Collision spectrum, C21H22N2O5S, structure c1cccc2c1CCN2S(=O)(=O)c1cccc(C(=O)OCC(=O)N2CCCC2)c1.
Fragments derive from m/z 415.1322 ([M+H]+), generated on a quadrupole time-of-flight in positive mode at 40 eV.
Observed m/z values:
strong (>30%): 105.0339 [C7H5O+] 118.0656 [C8H8N+] 119.0735 [C8H9N+] 168.9962 [C7H5O3S+] 194.0972
medium (5-30%): 121.0290 [C7H5O2+] 222.0919 286.0529 [C15H12NO3S+]
Collision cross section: 200.1
